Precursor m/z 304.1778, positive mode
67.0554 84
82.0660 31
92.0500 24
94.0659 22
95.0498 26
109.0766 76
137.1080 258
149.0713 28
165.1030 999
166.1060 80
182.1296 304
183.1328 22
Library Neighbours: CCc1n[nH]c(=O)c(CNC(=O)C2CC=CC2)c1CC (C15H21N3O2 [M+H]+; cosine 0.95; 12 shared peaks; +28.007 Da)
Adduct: [M+H]+
Formula: C15H21N5O2
Fragments: 182.1296 C9H16N3O+; 165.1030 C9H13N2O+; 137.1080 C8H13N2+
Smiles: CCc1n[nH]c(=O)c(CNC(=O)C2CCC3(C2)N=N3)c1CC
Instrument: Bruker timsTOF Pro 2
Collision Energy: 20/40/60 eV combined
